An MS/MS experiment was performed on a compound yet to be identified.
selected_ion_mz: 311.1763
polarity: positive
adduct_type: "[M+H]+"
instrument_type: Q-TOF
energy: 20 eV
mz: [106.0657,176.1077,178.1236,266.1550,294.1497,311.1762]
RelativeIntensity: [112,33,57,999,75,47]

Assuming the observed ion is [M+H]+, M is 311.1763 - 1.0073 = 310.1690 Da.
At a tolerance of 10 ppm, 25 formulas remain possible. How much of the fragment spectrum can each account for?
C16H23FN2O3 -0.8 ppm, 100%
C10H24FN6O2P +2.5 ppm, 91%
C19H22N2O2 +2.9 ppm, 100%
C9H20F2N8O2 +4.2 ppm, 91%
C12H19FN8O +7.9 ppm, 100%
Tie-break: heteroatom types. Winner C19H22N2O2 (+2.9 ppm, RDBE 10); runner-up C16H23FN2O3 needs more element kinds.
Annotated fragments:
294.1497 C19H20NO2+, loss of ammonia (H3N)
266.1550 C18H20NO+, loss of formamide (or NH3 + CO) (CH3NO)
178.1236 C11H16NO+, loss of C8H7NO
176.1077 C11H14NO+, loss of C8H9NO
106.0657 C7H8N+, loss of C12H15NO2
Here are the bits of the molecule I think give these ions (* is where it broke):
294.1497 *C(C(=O)N1CCOC(Cc2ccccc2)C1)c1ccccc1
178.1236 *N1CCOC(Cc2ccccc2)C1
176.1077 *N1CCOC(Cc2ccccc2)C1
106.0657 *C(N)c1ccccc1
This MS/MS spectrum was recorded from O1CCN(C(=O)C(N)c2ccccc2)CC1Cc1ccccc1, which has the formula C19H22N2O2.
